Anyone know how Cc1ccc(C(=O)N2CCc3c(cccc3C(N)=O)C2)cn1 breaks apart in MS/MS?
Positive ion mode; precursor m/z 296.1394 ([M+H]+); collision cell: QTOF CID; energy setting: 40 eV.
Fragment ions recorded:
91.0544 18 C7H7+
92.0498 30 C6H6N+
94.0655 24 C6H8N+
103.0542 5 C8H7+
105.0701 13 C8H9+
115.0546 12 C9H7+
117.0703 15 C9H9+
119.0495 30 C8H7O+
120.0451 54 C7H6NO+
122.0604 100 C7H8NO+
130.0657 6 C9H8N+
132.0808 4 C9H10N+
133.0654 7 C9H9O+
143.0499 12 C10H7O+
149.0716 7 C8H9N2O+
158.0606 10 C10H8NO+
160.0761 5 C10H10NO+
161.0602 33
175.0870 10 C10H11N2O+
279.1136 7 C17H15N2O2+
Collision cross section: 167.0
